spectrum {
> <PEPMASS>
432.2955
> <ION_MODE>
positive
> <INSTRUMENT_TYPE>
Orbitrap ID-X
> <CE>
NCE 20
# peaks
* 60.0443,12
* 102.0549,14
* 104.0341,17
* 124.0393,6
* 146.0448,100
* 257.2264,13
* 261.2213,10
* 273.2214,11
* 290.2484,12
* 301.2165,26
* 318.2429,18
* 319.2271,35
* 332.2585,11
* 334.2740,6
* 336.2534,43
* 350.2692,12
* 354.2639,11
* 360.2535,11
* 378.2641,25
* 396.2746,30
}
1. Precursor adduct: [M+H]+
2. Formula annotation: C22H41NO7
3. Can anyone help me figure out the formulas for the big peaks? 396.2746 C22H38NO5+, 336.2534 C20H34NO3+, 319.2271 C20H31O3+, 301.2165 C20H29O2+, 146.0448 C5H8NO4+
4. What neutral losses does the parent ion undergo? H4O2 (two waters) to 396.2746
5. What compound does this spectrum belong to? Fumifungin
6. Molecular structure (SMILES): OC(C=CCCCCCCC(O)CCCCCC)C(OC(C)=O)C(O)C(N)C(=O)O
7. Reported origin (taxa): Aspergillus fumigatus
